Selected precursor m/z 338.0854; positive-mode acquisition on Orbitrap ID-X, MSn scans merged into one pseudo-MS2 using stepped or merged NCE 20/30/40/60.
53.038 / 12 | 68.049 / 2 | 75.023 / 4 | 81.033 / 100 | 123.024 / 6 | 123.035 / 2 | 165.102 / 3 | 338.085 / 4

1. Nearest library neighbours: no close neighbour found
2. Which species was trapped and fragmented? [M+H]+
3. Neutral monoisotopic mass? 337.0784
4. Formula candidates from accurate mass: C16H16FNO4S (-0.8 ppm), C11H17ClFN5O2S (+1.7 ppm), C11H19N3O5S2 (+4.5 ppm); 44 CHNOPSFCl formulas within 5 ppm
5. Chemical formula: C16H16FNO4S
6. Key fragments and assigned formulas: 123.024 C7H4FO+, 81.033 C5H5O+, 53.038 C4H5+
7. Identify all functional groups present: amide; sulfone; benzene ring; pyrrolidine; furan; aryl fluoride
8. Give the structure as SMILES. O=C(c1cccc(F)c1)N1CCC(S(=O)(=O)Cc2ccco2)C1
